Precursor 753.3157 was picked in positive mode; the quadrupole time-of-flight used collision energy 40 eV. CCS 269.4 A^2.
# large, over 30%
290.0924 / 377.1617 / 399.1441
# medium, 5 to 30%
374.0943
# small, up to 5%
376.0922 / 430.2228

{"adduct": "[2M+H]+", "formula": "C21H20N4O3", "fragments": "377.1617 C21H21N4O3+; 290.0924 C17H12N3O2+", "smiles": "Cc1ccc(NC(=O)c2cnc3ccccc3n2)cc1C(=O)N1CCOCC1", "name": "N-[4-methyl-3-(morpholine-4-carbonyl)phenyl]quinoxaline-2-carboxamide"}
